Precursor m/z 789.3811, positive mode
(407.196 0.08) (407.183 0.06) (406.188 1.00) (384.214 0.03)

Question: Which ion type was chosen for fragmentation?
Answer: [2M+Na]+
Question: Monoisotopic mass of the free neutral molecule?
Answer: 383.1957
Question: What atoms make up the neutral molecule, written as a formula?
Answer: C20H25N5O3
Question: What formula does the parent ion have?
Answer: C40H50N10NaO6+
Question: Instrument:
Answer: Bruker timsTOF Pro 2
Question: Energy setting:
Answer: 20 eV
Question: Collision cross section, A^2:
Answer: 274.0
